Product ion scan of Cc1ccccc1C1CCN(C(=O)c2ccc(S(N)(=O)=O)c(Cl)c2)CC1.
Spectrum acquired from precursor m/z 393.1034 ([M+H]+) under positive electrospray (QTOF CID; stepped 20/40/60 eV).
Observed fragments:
# major
393.1048 / 217.9685
# moderate
301.0415 / 154.9900 / 154.0061 / 126.9955 / 108.9845
# minor
172.9465 / 126.0112 / 99.0001
